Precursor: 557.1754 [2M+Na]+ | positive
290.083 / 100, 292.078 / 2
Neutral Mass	267.0929
Formula	C13H17NO3S
Fragments	290.083 C13H17NNaO3S+
Instrument	Bruker timsTOF Pro 2
Collision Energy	20/40/60 eV combined
Ccs	218.3
